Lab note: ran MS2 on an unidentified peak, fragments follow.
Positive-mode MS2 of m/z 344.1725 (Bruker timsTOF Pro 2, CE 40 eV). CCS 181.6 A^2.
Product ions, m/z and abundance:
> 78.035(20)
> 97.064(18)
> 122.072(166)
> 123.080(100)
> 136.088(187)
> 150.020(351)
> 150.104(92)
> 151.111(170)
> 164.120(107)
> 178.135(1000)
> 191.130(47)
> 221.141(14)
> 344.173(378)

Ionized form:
[M+H]+
MolecularFormula:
C17H21N5O3
Best-matching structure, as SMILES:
O=C(NCCCc1nnc2n1CCCCC2)c1ccccc1[N+](=O)[O-]
Can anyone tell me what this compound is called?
2-nitro-N-(3-{5H,6H,7H,8H,9H-[1,2,4]triazolo[4,3-a]azepin-3-yl}propyl)benzamide
